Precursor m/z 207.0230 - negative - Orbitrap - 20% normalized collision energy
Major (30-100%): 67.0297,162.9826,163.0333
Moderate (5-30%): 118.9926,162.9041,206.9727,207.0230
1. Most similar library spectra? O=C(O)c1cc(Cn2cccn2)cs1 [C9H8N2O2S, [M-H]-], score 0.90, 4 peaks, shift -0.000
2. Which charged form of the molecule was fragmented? [M-H]-
3. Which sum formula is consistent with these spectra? C9H8N2O2S
4. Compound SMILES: O=C(O)c1ccc(Cn2cccn2)s1
5. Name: 5-(1H-pyrazol-1-ylmethyl)thiophene-2-carboxylic acid
